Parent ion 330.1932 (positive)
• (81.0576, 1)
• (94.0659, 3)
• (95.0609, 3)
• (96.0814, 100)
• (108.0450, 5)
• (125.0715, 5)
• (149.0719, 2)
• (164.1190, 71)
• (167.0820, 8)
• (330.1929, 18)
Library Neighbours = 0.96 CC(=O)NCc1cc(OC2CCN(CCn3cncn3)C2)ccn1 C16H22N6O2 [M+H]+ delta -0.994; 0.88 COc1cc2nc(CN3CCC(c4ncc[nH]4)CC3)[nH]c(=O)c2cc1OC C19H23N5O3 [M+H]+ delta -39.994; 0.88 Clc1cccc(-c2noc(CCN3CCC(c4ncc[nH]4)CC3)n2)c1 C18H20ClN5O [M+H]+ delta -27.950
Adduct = [M+H]+
Candidate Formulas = C9H25ClFN9O (+1.4 ppm), C17H23N5O2 (+2.3 ppm), C9H27N7O4S (+4.3 ppm), C12H23F4N5O (+6.2 ppm), C14H24F5N3 (-9.5 ppm); 27 CHNOPSFCl formulas within 10 ppm
Formula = C17H23N5O2
Rdbe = 9
Smiles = O=C(C)NCc1cc(OC2CCN(CCn3cccn3)C2)ccn1
Instrument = Bruker timsTOF Pro 2
Collision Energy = stepped 20/40/60 eV
Ccs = 172.0
